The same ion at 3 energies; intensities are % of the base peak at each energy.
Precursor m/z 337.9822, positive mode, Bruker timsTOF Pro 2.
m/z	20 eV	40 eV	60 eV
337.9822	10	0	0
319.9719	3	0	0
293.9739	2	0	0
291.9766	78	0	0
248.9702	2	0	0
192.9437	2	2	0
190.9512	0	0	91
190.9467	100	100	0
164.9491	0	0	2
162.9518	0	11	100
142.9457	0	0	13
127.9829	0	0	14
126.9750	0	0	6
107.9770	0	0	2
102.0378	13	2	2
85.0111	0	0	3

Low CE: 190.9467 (C7H2Cl2FO+) most intense. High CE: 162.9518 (C6H2Cl2F+) most intense.
Ionization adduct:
[M+H]+
Assigned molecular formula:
C12H10Cl2FNO3S
Predicted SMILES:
O=C(NC1(C(=O)O)CCSC1)c1cc(F)c(Cl)cc1Cl
Compound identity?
3-(2,4-dichloro-5-fluorobenzamido)thiolane-3-carboxylic acid
